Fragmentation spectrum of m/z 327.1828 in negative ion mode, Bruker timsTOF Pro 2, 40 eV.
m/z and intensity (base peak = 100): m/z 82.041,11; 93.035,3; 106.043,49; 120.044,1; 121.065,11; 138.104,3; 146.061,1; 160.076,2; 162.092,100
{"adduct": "[M-H]-", "formula": "C18H24N4O2", "smiles": "CC1COc2ccccc2CN1C(=O)Nc1ccnn1C(C)(C)C", "name": "N-(1-tert-butyl-1H-pyrazol-5-yl)-3-methyl-2,3,4,5-tetrahydro-1,4-benzoxazepine-4-carboxamide"}
